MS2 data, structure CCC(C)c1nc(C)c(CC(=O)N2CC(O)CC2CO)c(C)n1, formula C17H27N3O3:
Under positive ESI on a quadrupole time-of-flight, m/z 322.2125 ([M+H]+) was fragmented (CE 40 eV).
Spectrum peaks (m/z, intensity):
322.2132 | 753 = C17H28N3O3+
304.2033 | 119 = C17H26N3O2+
223.1453 | 131
205.1345 | 751 = C12H17N2O+
177.1394 | 1000 = C11H17N2+
163.1236 | 75 = C10H15N2+
150.1161 | 186 = C9H14N2+
149.1081 | 217 = C9H13N2+
CCS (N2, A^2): 182.8
